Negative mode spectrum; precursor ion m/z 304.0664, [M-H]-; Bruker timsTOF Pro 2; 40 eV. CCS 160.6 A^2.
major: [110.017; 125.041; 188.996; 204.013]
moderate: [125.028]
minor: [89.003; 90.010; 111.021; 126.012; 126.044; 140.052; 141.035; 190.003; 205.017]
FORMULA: C12H16FNO5S
SMILES: COc1cc(S(=O)(=O)NC(C(=O)O)C(C)C)ccc1F
NAME: (2R)-2-(4-fluoro-3-methoxybenzenesulfonamido)-3-methylbutanoic acid
